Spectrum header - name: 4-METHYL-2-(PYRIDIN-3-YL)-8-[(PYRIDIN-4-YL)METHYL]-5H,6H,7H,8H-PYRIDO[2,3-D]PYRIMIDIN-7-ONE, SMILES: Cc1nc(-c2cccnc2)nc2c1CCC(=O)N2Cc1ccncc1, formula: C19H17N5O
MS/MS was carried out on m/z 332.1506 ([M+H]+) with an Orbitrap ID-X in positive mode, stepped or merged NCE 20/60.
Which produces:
Product m/z | 332.151 | 93.057 | 92.049 | 80.049 | 211.098 | 185.095 | 65.039 | 225.114
Rel. Int. | 100 | 38 | 21 | 14 | 12 | 6 | 6 | 5
ann | C19H18N5O+ | C6H7N+ | C6H6N+ | C5H6N+ | C12H11N4+ | - | - | C13H13N4+
